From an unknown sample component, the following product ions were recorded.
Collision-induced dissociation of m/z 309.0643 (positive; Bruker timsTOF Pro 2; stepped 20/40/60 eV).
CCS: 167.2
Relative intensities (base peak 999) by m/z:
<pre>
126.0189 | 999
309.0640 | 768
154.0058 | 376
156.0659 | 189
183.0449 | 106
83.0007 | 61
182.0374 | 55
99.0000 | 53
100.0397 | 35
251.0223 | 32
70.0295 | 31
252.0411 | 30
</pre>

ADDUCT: [M+H]+
FORMULA: C14H13ClN2O4
SMILES: n1oc(C(=O)N2CC(C)Oc3c(Cl)cccc32)cc1OC
